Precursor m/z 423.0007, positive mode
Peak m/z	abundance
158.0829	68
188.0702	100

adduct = [M+H]+
formula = C17H15BrN2O4S
smiles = O=C(O)C(Cc1c[nH]c2ccccc12)NS(=O)(=O)c1ccc(Br)cc1
instrument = Orbitrap ID-X
collision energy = 20% (normalized)
